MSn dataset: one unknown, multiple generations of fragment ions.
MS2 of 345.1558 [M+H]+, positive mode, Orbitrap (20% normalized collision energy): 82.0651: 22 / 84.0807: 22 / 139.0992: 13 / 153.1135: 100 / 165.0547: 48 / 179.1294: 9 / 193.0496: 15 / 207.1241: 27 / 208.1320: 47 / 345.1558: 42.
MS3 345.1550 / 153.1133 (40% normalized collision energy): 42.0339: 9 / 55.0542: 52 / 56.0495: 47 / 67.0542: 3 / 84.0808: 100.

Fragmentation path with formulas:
C17H21N4O4+, minus C10H8O4 gives C7H13N4+
formula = C17H20N4O4
smiles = CC(Oc1ccc2c(c1)OCO2)C(=O)N1CCC(n2nccn2)CC1
